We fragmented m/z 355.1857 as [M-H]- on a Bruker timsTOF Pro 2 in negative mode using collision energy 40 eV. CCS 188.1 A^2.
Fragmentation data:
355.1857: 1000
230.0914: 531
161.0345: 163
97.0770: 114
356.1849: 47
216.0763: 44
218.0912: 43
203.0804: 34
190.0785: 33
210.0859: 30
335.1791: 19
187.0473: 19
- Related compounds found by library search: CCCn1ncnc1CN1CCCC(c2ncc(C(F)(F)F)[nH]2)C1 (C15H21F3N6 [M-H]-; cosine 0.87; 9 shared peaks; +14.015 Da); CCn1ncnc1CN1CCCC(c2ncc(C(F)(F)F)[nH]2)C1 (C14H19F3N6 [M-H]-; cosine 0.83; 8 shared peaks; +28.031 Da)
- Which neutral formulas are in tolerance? C10H25FN8O5 (-0.6 ppm), C16H23F3N6 (-1.8 ppm), C10H28N8O4S (-6.9 ppm); 48 CHNOPSFCl formulas within 10 ppm
- Determine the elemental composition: C16H23F3N6
- Write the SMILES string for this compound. CC(C)Cn1ncnc1CN1CCCC(c2ncc(C(F)(F)F)[nH]2)C1
